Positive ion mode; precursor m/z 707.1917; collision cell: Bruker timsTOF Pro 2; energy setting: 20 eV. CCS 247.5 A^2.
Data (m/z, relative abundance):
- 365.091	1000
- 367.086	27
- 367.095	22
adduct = [2M+Na]+
neutral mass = 342.1014
formula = C16H17F3N2OS
